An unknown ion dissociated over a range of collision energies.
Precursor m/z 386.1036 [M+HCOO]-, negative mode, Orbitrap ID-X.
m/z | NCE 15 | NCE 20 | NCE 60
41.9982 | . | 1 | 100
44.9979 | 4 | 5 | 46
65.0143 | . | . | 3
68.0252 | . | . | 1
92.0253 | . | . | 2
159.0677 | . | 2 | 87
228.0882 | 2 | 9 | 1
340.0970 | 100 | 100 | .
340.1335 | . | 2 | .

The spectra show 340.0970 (C17H15ClN5O-) as the strongest signal at low energy, with 41.9982 (CNO-) taking its place at high energy.
{"fragments": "340.0970 C17H15ClN5O-, 159.0677 C8H7N4-, 41.9982 CNO-", "formula": "C17H16ClN5O", "smiles": "O=C(NCCNc1cc(-n2cccc2)ncn1)c1ccccc1Cl"}
